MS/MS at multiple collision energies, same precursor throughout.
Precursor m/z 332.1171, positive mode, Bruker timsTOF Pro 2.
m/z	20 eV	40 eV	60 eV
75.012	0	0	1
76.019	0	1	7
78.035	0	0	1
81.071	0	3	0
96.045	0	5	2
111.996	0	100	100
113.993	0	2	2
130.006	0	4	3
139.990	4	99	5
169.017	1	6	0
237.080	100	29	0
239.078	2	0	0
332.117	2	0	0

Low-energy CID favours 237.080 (C12H14ClN2O+), whereas high-energy CID favours 111.996 (C5H3ClN+).
Question: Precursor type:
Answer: [M+H]+
Question: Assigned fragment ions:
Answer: 237.080 C12H14ClN2O+, 139.990 C6H3ClNO+, 111.996 C5H3ClN+
Question: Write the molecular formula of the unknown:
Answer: C17H18ClN3O2
Question: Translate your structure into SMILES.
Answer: O=C(c1ccc(Cl)cn1)N1CCC(COc2ccccn2)CC1
